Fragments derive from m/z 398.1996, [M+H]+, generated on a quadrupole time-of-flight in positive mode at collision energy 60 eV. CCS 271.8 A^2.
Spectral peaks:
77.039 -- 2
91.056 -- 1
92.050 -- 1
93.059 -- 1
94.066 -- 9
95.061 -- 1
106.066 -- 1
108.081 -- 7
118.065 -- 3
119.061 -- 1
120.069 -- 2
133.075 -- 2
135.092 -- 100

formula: C21H24FN5O2
smiles: CN(C(=O)CCCc1nc(-c2ccc(F)cc2)no1)C1CCCc2c1cnn2C
